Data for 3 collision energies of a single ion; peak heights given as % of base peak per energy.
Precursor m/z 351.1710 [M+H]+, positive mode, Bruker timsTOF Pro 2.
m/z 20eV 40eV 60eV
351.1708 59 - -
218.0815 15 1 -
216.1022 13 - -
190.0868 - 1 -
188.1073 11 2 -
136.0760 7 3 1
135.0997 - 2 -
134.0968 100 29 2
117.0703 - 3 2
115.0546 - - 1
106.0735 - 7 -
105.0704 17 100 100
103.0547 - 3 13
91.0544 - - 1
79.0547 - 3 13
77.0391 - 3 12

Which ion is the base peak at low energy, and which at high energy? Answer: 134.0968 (C9H12N+) and 105.0704 (C8H9+), respectively.
Fragmentation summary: 218.0815 C12H12NO3+, 216.1022 C13H14NO2+, 188.1073 C12H14NO+, 134.0968 C9H12N+, 105.0704 C8H9+, 103.0547 C8H7+, 79.0547 C6H7+, 77.0391 C6H5+. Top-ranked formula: C21H22N2O3. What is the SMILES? O=C1CC(C(=O)N2CCOc3ccccc32)CN1CCc1ccccc1.
